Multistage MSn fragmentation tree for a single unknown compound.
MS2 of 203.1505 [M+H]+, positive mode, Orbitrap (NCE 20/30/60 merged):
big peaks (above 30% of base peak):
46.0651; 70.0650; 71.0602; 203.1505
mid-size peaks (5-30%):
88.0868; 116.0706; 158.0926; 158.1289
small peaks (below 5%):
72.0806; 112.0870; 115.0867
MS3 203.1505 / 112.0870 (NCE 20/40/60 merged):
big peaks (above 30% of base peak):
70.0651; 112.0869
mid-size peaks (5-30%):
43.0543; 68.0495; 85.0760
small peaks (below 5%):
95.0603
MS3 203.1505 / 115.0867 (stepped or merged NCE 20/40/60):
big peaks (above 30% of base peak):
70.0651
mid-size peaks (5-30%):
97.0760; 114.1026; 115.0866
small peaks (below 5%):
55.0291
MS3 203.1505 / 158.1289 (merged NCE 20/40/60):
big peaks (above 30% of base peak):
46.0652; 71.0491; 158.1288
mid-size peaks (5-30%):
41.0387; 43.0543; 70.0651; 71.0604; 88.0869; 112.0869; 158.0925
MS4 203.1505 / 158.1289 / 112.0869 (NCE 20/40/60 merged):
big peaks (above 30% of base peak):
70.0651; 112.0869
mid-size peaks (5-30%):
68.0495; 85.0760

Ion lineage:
C8H19N4O2+, minus C3H9NO2 gives C5H10N3+
C8H19N4O2+, minus C3H8N2O gives C5H11N2O+
C8H19N4O2+, minus CH3NO gives C7H16N3O+, minus C2H6O gives C5H10N3+
Formula: C8H18N4O2
Np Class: Amino acids and Peptides > Small peptides
Smiles: C(=O)(O)C(N)CCCN=C(N)N(C)C
Name: (2S)-2-amino-5-[(N,N-dimethylcarbamimidoyl)amino]pentanoic acid
